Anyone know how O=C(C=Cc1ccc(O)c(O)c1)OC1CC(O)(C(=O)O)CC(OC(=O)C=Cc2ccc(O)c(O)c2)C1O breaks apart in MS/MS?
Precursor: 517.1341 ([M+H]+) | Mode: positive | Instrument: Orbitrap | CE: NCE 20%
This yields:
{163.0392, 100} C9H7O3+
{319.0821, 6} C16H15O7+
{499.1239, 5} C25H23O11+
